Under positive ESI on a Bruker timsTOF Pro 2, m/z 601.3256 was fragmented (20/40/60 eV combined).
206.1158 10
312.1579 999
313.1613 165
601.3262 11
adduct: [2M+Na]+
formula: C17H23NO3
fragments: 312.1579 C17H23NNaO3+
rdbe: 7
smiles: C1CCC(O)(CN(C)C(=O)C2CCc3ccccc3O2)C1
